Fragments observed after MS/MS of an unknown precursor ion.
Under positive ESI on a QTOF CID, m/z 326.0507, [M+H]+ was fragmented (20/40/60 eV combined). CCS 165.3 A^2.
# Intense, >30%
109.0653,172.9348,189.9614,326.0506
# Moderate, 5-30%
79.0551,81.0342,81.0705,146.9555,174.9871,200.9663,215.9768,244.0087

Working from [M+H]+: M = 326.0507 - 1.0073 = 325.0434 Da.
The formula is C13H16BrN3O2 (+2.6 ppm, RDBE 7).
Main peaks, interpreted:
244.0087 C8H11BrN3O+, loss of C5H6O
215.9768 C6H7BrN3O+, loss of C7H10O
200.9663 C6H6BrN2O+, loss of C7H11NO
189.9614 C4H5BrN3O+, loss of C9H12O
172.9348 C4H2BrN2O+, loss of C9H15NO
146.9555 C3H4BrN2+, loss of C10H13NO2
109.0653 C7H9O+, loss of C6H8BrN3O
81.0705 C6H9+, loss of C7H8BrN3O2
81.0342 C5H5O+, loss of C8H12BrN3O
Substructures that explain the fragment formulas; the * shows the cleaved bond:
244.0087 *C(C)NC(=O)c1c(Br)cnn1CC
215.9768 *NC(=O)c1c(Br)cnn1CC
200.9663 *C(=O)c1c(Br)cnn1CC
189.9614 *NC(=O)c1c(Br)cnn1*
The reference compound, CCn1ncc(Br)c1C(=O)NC(C)Cc1ccco1, has the formula C13H16BrN3O2.
